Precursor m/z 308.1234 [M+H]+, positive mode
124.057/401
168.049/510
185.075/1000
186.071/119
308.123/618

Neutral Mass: 307.1155
Formula: C15H18FN3OS
Precursor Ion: C15H19FN3OS+
Fragments: 185.075 C8H13N2OS+; 168.049 C8H10NOS+; 124.057 C7H7FN+
Groups: amide, pyridine, thiazole, aryl fluoride
Smiles: CC(NC(=O)c1csc(C(C)(C)C)n1)c1cncc(F)c1
Instrument: Bruker timsTOF Pro 2
Collision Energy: 20 eV
Ccs: 180.5
